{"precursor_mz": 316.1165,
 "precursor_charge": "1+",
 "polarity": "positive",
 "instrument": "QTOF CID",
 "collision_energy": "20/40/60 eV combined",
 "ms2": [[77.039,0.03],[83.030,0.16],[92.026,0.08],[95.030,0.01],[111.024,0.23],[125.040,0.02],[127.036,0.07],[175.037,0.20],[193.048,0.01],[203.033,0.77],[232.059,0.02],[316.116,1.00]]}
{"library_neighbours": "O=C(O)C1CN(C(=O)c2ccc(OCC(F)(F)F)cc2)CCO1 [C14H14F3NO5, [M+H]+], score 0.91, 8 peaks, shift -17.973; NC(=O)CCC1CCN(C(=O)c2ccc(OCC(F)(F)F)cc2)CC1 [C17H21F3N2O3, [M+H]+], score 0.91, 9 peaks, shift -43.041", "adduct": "[M+H]+", "formula": "C15H16F3NO3", "precursor_ion": "C15H17F3NO3+", "fragments": "203.033 C9H6F3O2+; 175.037 C8H6F3O+; 127.036 C7H5F2+; 92.026 C6H4O+", "diagnostic_ions": "77.039 = phenyl", "smiles": "O=C(c1cccc(OCC(F)(F)F)c1)N1CC2(CCOC2)C1"}
